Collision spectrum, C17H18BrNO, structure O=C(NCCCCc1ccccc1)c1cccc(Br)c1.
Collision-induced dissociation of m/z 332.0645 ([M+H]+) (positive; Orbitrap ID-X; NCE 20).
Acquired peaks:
[(91.0540 6) "C7H7+" / (182.9441 100) "C7H4BrO+" / (199.9706 7) "C7H7BrNO+" / (332.0652 57) "C17H19BrNO+"]
